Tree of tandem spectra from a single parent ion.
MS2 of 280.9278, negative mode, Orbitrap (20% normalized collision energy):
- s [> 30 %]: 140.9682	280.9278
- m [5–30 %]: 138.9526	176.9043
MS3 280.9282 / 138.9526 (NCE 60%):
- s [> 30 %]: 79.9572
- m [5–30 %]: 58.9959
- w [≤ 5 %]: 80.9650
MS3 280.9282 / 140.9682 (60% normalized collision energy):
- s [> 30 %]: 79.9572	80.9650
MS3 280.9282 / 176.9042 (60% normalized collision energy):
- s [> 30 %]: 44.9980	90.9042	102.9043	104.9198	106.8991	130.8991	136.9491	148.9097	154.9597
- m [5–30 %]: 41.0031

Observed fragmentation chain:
C4H9O6S4-, minus C2H6O3S2 gives C2H3O3S2-
C4H9O6S4-, minus C2H4O3S2 gives C2H5O3S2-
adduct	[M-H]-
formula	C4H10O6S4
class	Organic acids and derivatives > Organic sulfonic acids and derivatives > Organosulfonic acids and derivatives
smiles	O=S(=O)(O)CCSSCCS(=O)(=O)O
